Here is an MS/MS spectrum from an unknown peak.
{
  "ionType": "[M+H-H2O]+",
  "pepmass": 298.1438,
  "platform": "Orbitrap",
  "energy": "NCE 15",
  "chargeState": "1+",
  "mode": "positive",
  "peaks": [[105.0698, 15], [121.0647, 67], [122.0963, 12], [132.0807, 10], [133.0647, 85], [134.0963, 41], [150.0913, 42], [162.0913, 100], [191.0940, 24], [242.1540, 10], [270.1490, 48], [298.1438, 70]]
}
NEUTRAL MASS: 315.1471
PRECURSOR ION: C18H20NO3+
FRAGMENTS: 162.0913 C10H12NO+; 133.0647 C9H9O+; 121.0647 C8H9O+
FORMULA: C18H21NO4
RDBE: 9
GROUPS: amide; alcohol; benzene ring; furan
SMILES: Cc1ccccc1OCC(=O)NCC(O)(c1ccco1)C1CC1
